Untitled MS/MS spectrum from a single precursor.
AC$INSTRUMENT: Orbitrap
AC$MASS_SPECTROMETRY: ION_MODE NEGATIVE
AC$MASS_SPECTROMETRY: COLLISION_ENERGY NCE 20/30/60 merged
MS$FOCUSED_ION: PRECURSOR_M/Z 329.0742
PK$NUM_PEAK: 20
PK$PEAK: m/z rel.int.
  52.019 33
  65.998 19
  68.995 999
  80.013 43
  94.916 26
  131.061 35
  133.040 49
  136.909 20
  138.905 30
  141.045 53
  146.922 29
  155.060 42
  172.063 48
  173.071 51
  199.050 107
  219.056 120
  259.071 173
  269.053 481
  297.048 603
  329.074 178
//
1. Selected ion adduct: [M-H]-
2. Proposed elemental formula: C14H13F3N2O4
3. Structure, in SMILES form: COC(=O)C(O)(c1c(C)[nH]n(-c2ccccc2)c1=O)C(F)(F)F
